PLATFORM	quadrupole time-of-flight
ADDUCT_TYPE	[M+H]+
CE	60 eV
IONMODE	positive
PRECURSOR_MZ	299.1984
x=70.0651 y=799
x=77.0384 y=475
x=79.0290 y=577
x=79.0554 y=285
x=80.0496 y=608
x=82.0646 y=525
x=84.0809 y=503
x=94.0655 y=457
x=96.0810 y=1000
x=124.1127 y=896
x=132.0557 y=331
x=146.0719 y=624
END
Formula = C16H22N6
Smiles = Cc1ccn(-c2ccc(NC3CCN(C4CC4)CC3)nn2)n1
Name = N-(1-cyclopropylpiperidin-4-yl)-6-(3-methyl-1H-pyrazol-1-yl)pyridazin-3-amine
